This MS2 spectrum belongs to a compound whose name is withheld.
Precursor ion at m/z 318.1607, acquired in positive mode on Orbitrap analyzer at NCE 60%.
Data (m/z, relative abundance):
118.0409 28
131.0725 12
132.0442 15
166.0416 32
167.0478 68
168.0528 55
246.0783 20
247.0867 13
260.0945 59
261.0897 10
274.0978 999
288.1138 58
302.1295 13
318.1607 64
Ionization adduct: [M]+
What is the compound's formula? C20H20N3O+
Deduced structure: CC[N+](CC)=c1ccc2nc3c(cc(N)c4ccccc43)oc-2c1
Any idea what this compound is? nile blue(1+)
